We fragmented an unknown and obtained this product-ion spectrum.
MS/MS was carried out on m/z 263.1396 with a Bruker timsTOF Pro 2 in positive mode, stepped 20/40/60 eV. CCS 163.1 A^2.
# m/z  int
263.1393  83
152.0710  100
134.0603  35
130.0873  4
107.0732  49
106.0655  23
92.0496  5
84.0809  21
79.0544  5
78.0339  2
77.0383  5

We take [M+H]+, so the intact neutral weighs 263.1396 - 1.0073 = 262.1323 Da.
At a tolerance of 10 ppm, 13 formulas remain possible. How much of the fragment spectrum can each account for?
C14H18N2O3 +2.2 ppm, 99%
C8H19N6O2P +6.2 ppm, 85%
C7H15FN8O2 +8.1 ppm, 99%
Rather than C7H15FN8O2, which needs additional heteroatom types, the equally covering C14H18N2O3 is selected (+2.2 ppm, RDBE 7).
Fragment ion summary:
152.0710 C8H10NO2+, loss of C6H9NO
134.0603 C8H8NO+, loss of C6H11NO2
107.0732 C7H9N+, loss of C7H10NO3
106.0655 C7H8N+, loss of C7H11NO3
84.0809 C5H10N+, loss of C9H9NO3; tetrahydropyridinium (piperidine type)
These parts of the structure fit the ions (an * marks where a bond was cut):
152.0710 *CC(=O)N1CCCCC1C(*)=O
134.0603 *C(=O)Cc1ccc(C)nc1
107.0732 *Cc1ccc(C)nc1
106.0655 *Cc1ccc(C)nc1
These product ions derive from Cc1ccc(CC(=O)N2CCCCC2C(=O)O)cn1, molecular formula C14H18N2O3.
